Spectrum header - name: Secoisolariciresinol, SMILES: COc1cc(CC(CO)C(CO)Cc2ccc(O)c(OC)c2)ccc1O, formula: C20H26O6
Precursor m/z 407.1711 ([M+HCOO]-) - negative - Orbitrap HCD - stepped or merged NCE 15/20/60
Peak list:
#1 (44.9978; 28)
#2 (109.0296; 4) = C6H5O2-
#3 (121.0296; 16) = C7H5O2-
#4 (122.0374; 20) = C7H6O2-
#5 (136.0531; 2) = C8H8O2-
#6 (147.0453; 5) = C9H7O2-
#7 (165.0558; 25) = C9H9O3-
#8 (179.0716; 9) = C10H11O3-
#9 (315.1246; 2) = C18H19O5-
#10 (361.1655; 100) = C20H25O6-
